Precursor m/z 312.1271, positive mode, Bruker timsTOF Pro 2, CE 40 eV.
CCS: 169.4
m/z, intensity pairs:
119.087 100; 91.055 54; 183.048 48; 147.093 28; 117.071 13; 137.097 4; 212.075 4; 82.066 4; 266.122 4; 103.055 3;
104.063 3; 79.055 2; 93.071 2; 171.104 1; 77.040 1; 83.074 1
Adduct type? [M+H]+. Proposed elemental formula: C15H21NO4S. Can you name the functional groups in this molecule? carboxylic acid, sulfonamide, benzene ring, piperidine. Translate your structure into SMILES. CC(C)c1ccc(S(=O)(=O)N2CCCC(C(=O)O)C2)cc1.
